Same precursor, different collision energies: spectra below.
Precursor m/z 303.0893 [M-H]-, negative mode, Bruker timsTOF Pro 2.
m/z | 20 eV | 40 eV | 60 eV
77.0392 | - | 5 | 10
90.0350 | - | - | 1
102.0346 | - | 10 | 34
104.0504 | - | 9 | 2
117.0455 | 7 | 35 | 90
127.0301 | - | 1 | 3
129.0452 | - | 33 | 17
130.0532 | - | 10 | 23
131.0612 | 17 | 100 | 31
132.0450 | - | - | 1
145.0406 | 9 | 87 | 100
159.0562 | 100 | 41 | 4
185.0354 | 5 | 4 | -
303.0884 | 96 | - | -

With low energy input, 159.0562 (C9H7N2O-) is the prominent product ion; with high energy input, 145.0406 (C8H5N2O-) is.
Question: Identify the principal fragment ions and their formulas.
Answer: 159.0562 C9H7N2O-; 145.0406 C8H5N2O-; 131.0612 C8H7N2-; 130.0532 C8H6N2-; 129.0452 C8H5N2-; 117.0455 C7H5N2-; 102.0346 C7H4N-; 77.0392 C6H5-
Question: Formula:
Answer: C17H12N4O2
Question: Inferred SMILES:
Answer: c1ccc2c(c1)ncc(=O)n2CC(=O)Nc1ccc(C#N)cc1
